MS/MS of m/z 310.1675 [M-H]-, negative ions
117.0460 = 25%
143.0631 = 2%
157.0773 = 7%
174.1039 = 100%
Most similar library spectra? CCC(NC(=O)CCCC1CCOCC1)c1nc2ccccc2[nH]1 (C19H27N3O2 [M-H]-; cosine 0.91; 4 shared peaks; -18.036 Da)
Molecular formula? C17H21N5O
Main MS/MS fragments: 174.1039 C10H12N3-; 157.0773 C10H9N2-; 117.0460 C7H5N2-
Enter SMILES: CCC(NC(=O)Cc1c(C)n[nH]c1C)c1nc2ccccc2[nH]1
Instrument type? Bruker timsTOF Pro 2
Collision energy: 40 eV
CCS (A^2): 178.3
